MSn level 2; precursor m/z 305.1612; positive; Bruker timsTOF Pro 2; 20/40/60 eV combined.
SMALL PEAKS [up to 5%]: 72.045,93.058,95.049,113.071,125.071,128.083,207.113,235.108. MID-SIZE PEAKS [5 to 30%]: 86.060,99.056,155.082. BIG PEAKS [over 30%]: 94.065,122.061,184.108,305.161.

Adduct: [M+H]+
Formula: C15H20N4O3
Smiles: CCc1nnc(C2CN(Cc3nc(C)ccc3O)CCO2)o1
